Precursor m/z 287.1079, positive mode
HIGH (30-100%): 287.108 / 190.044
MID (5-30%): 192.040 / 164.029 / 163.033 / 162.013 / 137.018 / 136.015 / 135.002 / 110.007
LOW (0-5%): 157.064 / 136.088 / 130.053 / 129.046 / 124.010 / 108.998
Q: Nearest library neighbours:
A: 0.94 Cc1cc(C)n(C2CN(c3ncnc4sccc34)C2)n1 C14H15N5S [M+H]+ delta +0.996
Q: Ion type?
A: [M+H]+
Q: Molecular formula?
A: C13H14N6S
Q: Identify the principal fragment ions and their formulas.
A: 190.044 C9H8N3S+; 164.029 C7H6N3S+; 163.033 C8H7N2S+; 162.013 C7H4N3S+; 137.018 C6H5N2S+; 136.088 C7H10N3+; 135.002 C6H3N2S+
Q: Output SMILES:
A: Cc1nc(C)n(C2CN(c3ncnc4sccc34)C2)n1
Q: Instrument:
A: Bruker timsTOF Pro 2
Q: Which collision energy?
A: stepped 20/40/60 eV
Q: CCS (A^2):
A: 168.4
